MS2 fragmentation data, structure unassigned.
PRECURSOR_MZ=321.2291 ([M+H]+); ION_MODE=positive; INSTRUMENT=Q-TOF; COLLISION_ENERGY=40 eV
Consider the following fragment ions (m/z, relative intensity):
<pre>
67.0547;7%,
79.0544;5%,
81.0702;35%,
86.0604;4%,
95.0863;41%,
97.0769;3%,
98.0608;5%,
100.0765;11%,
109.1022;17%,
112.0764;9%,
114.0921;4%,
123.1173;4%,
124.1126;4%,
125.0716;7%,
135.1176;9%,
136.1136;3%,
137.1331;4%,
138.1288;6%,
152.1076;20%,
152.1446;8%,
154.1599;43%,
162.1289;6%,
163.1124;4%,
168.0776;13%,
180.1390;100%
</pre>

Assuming [M+H]+, what neutral mass results? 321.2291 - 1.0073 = 320.2218 Da.
Formula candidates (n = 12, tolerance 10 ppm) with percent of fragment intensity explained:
C10H28N10S -0.3 ppm, 81%
C17H28N4O2 +1.9 ppm, 100%
C10H25FN10O +6.7 ppm, 97%
C12H26F2N8 -9.4 ppm, 78%
C15H27F3N4 +9.5 ppm, 78%
Evidence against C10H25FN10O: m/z 168.0776 is matched only by C7H10N3O2+ from C17H28N4O2.
C17H28N4O2 is favoured by the fragmentation data (+1.9 ppm; RDBE 6).
MS2 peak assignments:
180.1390 C11H18NO+, loss of C6H11N3O
168.0776 C7H10N3O2+, loss of C10H19N
154.1599 C10H20N+, loss of C7H9N3O2
152.1076 C9H14NO+, loss of C8H15N3O
109.1022 C8H13+, loss of C9H16N4O2
95.0863 C7H11+, loss of C10H18N4O2
81.0702 C6H9+, loss of C11H20N4O2
Each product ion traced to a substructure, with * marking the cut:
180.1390 *C(=O)N1CCC2(CCCCC2)CC1
168.0776 *C(=O)NCCCc1nc(C)no1
154.1599 *N1CCC2(CCCCC2)CC1
81.0702 *C1(*)CCCCC1
The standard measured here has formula C17H28N4O2 and structure Cc1noc(CCCNC(=O)N2CCC3(CCCCC3)CC2)n1.
